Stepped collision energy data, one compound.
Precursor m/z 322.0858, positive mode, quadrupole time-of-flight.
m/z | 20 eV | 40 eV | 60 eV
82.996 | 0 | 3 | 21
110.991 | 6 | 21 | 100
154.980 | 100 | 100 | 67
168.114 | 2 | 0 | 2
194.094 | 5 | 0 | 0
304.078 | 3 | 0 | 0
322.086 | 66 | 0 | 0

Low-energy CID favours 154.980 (C6H3O3S+), whereas high-energy CID favours 110.991 (C5H3OS+).
Name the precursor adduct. [M+H]+
Assign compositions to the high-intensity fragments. 154.980 C6H3O3S+; 110.991 C5H3OS+; 82.996 C4H3S+
Molecular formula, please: C14H15N3O4S
Connectivity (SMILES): Cc1noc(C2CCN(C(=O)c3ccc(C(=O)O)s3)CC2)n1
